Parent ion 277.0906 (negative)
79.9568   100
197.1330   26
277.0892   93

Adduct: [M-H]-
Formula: C15H18O3S
Fragments: 197.1330 C15H17-; 79.9568 O3S-
Diagnostic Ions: 79.9568 = SO3 radical anion
Rdbe: 7
Class: Lipids and lipid-like molecules > Prenol lipids > Sesquiterpenoids
Groups: sulfonic acid
Smiles: Cc1cc(S(=O)(=O)O)c2c(C)ccc(C(C)C)cc1-2
Name: Gualenic acid
Instrument: Orbitrap ID-X, MSn scans merged into one pseudo-MS2
Collision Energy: merged NCE 20/30/40/45/60
